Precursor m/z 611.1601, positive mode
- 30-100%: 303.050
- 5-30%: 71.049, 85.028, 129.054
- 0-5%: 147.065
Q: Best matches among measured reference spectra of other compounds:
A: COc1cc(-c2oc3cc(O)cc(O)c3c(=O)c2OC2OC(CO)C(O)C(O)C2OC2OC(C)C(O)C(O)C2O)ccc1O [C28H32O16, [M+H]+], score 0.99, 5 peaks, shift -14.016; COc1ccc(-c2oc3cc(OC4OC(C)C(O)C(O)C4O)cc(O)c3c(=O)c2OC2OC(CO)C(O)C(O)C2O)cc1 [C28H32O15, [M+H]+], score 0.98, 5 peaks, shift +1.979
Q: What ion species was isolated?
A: [M+H]+
Q: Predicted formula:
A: C27H30O16
Q: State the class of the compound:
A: Phenylpropanoids and polyketides > Flavonoids > Flavonoid glycosides
Q: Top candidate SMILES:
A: CC1OC(OCC2OC(Oc3c(-c4ccc(O)c(O)c4)oc4cc(O)cc(O)c4c3=O)C(O)C(O)C2O)C(O)C(O)C1O
Q: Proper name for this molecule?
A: RUTIN
Q: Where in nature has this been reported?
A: Hypericum perforatum, Styphnolobium japonicum, among others
Q: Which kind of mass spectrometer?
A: Orbitrap ID-X
Q: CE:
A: NCE 15%
